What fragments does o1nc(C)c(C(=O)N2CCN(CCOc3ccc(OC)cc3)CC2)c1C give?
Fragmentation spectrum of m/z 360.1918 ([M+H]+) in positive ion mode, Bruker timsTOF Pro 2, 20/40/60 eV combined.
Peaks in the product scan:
abundant | 82.0288 [C4H4NO+]; 124.0397 [C6H6NO2+]; 360.1925 [C19H26N3O4+]
less abundant | 193.0979 [C10H13N2O2+]; 236.1400 [C12H18N3O2+]; 237.1530; 317.1496 [C17H21N2O4+]
low abundance | 113.1082 [C6H13N2+]; 167.0819 [C8H11N2O2+]; 179.0824 [C9H11N2O2+]
CCS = 195.8
